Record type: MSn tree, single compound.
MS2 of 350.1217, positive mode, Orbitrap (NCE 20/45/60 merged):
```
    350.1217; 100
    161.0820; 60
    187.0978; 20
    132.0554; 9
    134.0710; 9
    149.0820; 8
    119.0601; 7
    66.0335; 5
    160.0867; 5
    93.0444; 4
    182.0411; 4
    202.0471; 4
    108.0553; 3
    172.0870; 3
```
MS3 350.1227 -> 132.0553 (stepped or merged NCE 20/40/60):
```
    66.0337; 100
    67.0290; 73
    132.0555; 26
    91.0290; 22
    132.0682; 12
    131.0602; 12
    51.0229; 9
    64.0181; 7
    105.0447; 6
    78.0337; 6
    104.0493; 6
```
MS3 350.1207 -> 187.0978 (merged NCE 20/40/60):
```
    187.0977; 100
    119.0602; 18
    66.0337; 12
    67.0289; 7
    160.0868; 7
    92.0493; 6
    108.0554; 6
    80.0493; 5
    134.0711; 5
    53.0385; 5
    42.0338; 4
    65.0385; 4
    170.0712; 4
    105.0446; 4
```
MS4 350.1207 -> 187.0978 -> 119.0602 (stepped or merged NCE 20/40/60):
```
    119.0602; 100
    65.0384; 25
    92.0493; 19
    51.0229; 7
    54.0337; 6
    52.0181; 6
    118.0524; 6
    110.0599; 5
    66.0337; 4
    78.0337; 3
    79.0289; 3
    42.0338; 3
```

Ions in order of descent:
C16H15F3N5O+ -(C9H9F3N2O)-> C7H6N3+
C16H15F3N5O+ -(C6H4F3NO)-> C10H11N4+ -(C3H4N2)-> C7H7N2+
Ionization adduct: [M+H]+. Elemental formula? C16H14F3N5O. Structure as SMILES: Cc1cc(N2CC(Oc3ccnc(C(F)(F)F)c3)C2)n2nccc2n1.
